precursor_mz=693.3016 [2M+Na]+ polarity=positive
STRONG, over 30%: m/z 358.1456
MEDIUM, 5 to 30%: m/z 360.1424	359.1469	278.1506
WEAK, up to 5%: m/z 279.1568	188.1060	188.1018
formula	C18H25NO3S
precursor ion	C36H50N2NaO6S2+
smiles	CC1C(Cc2ccccc2)CCN1C(=O)C1(S(C)(=O)=O)CCC1
instrument	Bruker timsTOF Pro 2
collision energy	60 eV
ccs	255.7
